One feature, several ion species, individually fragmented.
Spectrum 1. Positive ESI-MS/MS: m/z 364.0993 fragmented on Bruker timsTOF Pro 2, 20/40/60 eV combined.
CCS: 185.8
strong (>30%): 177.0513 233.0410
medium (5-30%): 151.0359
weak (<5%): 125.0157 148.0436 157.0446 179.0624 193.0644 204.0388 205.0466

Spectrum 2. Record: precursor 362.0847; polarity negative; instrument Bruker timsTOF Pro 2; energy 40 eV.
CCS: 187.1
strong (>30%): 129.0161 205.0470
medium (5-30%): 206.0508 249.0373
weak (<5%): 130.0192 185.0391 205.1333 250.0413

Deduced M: 363.0920 from 364.0993 as [M+H]+, 363.0920 from 362.0847 as [M-H]-.
Which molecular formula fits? C18H15F2NO5. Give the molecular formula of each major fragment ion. from the [M+H]+ precursor, 233.0410 C13H7F2O2+, 177.0513 C11H7F2+, 157.0446 C11H6F+. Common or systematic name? 4-[4-(3,4-difluorophenoxy)benzoyl]morpholine-3-carboxylic acid. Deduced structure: O=C(O)C1COCCN1C(=O)c1ccc(Oc2ccc(F)c(F)c2)cc1.
